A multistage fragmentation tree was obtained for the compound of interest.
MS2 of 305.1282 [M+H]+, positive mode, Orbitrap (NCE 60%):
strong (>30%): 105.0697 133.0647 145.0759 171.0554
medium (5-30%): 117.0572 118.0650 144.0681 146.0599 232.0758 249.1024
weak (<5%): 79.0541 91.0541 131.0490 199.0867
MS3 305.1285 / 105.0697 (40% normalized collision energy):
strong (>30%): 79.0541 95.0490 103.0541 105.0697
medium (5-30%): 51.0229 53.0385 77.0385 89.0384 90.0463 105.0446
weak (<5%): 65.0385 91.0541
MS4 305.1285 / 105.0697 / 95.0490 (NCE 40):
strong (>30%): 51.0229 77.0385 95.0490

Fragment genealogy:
C19H17N2O2+, minus C11H8N2O2 gives C8H9+
Question: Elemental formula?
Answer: C19H16N2O2
Question: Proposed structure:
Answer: O=C(Nc1cnc2ccccc2c1)C1CCOc2ccccc21
